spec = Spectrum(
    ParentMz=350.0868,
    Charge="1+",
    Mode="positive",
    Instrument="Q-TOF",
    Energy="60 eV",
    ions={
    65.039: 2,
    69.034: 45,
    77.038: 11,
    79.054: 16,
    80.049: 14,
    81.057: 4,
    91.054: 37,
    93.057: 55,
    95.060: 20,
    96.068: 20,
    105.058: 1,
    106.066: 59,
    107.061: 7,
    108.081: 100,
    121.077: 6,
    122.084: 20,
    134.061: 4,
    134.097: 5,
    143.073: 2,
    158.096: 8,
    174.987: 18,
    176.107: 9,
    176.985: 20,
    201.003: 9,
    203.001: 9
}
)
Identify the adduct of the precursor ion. [M+H]+
Give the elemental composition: C16H20BrN3O
What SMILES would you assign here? Cc1ccc(NC(=O)CC(C)n2nc(C)c(Br)c2C)cc1
